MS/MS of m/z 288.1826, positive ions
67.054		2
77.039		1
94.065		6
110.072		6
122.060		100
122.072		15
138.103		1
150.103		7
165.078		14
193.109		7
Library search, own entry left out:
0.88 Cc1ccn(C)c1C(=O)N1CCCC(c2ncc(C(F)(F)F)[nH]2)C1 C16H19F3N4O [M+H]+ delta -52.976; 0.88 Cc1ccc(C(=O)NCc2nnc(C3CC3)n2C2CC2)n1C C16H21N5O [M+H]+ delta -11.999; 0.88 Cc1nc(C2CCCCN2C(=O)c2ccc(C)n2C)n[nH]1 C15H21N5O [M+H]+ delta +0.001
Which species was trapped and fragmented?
[M+H]+
Enter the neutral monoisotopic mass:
287.1746
Which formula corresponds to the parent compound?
C15H21N5O
Precursor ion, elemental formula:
C15H22N5O+
What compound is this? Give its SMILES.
Cc1ccc(C(=O)NCc2nnc(C3CCC3)n2C)n1C
Which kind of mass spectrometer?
Bruker timsTOF Pro 2
CE:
40 eV
Collision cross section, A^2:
173.9
